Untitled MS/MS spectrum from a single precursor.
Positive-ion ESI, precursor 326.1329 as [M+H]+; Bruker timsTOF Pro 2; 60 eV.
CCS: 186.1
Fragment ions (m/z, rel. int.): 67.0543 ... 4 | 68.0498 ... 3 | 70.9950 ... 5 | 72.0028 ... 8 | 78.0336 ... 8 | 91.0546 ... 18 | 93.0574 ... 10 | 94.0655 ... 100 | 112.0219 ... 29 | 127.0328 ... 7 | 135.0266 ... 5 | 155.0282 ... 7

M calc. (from [M+H]+): 326.1329 - 1.0073 = 325.1256 Da
Mass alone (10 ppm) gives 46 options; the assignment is C18H19N3OS, error +2.3 ppm, RDBE 11.
Peak-by-peak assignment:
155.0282 C6H7N2OS+, loss of C12H13N
127.0328 C5H7N2S+, loss of C13H13NO
112.0219 C5H6NS+, loss of C13H14N2O
94.0655 C6H8N+, loss of C12H12N2OS
93.0574 C6H7N+, loss of C12H13N2OS
91.0546 C7H7+, loss of C11H13N3OS; benzyl/tropylium
78.0336 C5H4N+, loss of C13H16N2OS
Cleaved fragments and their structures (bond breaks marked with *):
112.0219 *Cc1nc(C)c(*)s1
94.0655 *Cc1ccn(C)c1
93.0574 *Cc1ccn(C)c1
91.0546 *Cc1ccccc1
The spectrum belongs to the C18H19N3OS compound Cc1nc(Cc2ccccc2)sc1C(=O)NCc1ccn(C)c1.
